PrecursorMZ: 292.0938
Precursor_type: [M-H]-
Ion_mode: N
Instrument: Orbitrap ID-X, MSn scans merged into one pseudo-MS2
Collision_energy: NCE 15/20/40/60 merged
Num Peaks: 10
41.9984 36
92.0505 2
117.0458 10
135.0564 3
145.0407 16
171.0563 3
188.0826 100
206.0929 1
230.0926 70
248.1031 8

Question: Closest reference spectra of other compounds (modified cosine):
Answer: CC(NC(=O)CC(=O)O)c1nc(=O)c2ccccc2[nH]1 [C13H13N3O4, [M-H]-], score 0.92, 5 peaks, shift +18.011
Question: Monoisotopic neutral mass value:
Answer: 293.1012
Question: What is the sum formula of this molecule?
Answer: C13H15N3O5
Question: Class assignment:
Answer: Benzenoids / Benzene and substituted derivatives
Question: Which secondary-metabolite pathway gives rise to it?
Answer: Alkaloids > Anthranilic acid alkaloids > Anthranillic acid derivatives
Question: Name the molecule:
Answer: 3-[[1-(2-carbamoylanilino)-1-oxopropan-2-yl]amino]-3-oxopropanoic acid
Question: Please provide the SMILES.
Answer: CC(NC(=O)CC(=O)O)C(=O)Nc1ccccc1C(N)=O
